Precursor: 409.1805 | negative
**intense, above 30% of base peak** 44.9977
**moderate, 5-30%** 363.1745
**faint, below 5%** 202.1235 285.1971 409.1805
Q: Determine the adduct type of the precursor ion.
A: [M+HCOO]-
Q: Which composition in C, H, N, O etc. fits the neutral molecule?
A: C19H28N2O3S
Q: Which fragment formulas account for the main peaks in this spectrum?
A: 363.1745 C19H27N2O3S-, 285.1971 C18H25N2O-
Q: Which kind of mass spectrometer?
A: Orbitrap ID-X, MSn scans merged into one pseudo-MS2
Q: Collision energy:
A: merged NCE 15/20/40/60
